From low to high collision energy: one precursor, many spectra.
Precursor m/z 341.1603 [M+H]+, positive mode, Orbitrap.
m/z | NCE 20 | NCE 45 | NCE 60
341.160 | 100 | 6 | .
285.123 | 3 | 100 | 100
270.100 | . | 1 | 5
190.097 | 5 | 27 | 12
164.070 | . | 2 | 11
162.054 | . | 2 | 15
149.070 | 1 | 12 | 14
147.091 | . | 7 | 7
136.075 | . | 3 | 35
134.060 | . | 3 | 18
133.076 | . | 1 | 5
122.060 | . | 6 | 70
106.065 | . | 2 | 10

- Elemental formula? C18H20N4O3
- Top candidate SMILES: COc1ccc(NC(=O)Cn2c(C)cc(-c3nnc(C)o3)c2C)cc1
